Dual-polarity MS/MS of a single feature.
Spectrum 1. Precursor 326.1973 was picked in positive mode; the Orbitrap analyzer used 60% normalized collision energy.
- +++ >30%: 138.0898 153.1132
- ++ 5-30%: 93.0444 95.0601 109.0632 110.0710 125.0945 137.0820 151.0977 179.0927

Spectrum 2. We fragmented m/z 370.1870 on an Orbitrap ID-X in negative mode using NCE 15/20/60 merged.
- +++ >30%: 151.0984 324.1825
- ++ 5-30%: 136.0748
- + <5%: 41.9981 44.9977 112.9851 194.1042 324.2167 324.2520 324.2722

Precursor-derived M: 325.1900 from 326.1973 as [M+H]+, 325.1888 from 370.1870 as [M+HCOO]-.
Question: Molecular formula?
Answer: C18H23N5O
Question: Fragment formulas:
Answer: from the [M+H]+ precursor, 179.0927 C8H11N4O+, 153.1132 C7H13N4+, 138.0898 C6H10N4+, 110.0710 C5H8N3+, 93.0444 C5H5N2+
Question: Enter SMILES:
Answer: N(C(=O)Nc1cc(C)nnc1N(C)C)C1Cc2ccccc2C1C
